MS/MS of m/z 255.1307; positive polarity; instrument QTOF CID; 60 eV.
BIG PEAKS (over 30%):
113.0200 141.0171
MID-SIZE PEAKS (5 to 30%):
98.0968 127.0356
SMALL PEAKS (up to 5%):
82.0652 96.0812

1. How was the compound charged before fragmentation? [M+H]+
2. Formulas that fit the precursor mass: C13H16F2N2O (+1.4 ppm), C10H17F3N2O2 (-3.1 ppm), C6H13F3N8 (+7.5 ppm); 15 CHNOPSFCl formulas within 10 ppm
3. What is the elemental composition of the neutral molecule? C13H16F2N2O
4. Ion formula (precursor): C13H17F2N2O+
5. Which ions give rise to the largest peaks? 113.0200 C6H3F2+; 98.0968 C6H12N+; 82.0652 C5H8N+
6. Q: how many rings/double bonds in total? 6
7. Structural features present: amide, secondary amine, benzene ring, piperidine, aryl fluoride
8. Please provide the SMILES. CC1CCNCC1NC(=O)c1cc(F)ccc1F
